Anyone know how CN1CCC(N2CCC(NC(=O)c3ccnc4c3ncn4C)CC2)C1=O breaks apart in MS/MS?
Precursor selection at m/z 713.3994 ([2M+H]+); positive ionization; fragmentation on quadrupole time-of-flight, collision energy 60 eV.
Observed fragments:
110.097;3 = C7H12N+
127.089;24
152.108;5 = C9H14NO+
181.134;66 = C10H17N2O+
243.125;7 = C13H15N4O+
286.168;14 = C15H20N5O+
357.203;100 = C18H25N6O2+
